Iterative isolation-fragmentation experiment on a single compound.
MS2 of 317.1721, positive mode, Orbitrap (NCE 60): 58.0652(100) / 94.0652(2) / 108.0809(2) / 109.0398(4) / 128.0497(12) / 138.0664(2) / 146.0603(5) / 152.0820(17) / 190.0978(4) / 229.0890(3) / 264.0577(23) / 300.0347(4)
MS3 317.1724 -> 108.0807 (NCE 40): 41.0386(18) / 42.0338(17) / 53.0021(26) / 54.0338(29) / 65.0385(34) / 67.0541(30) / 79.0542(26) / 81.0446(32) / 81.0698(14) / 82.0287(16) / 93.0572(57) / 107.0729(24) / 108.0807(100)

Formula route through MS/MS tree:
C15H21N6O2+ -(C8H11N5O2)-> C7H10N+
1. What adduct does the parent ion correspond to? [M+H]+
2. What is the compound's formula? C15H20N6O2
3. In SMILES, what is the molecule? COc1ccnc(N2CC3CN(Cc4nc(C)no4)CC3C2)n1
